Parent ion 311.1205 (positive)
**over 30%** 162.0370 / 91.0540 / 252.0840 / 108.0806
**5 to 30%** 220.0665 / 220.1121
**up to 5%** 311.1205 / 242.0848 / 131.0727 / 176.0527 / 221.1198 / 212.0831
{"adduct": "[M+H]+", "neutral_mass": "310.1140", "formula": "C18H18N2OS", "smiles": "Cn1cc(SCC(=O)NCc2ccccc2)c2ccccc21", "instrument": "Orbitrap ID-X", "collision_energy": "NCE 30%"}
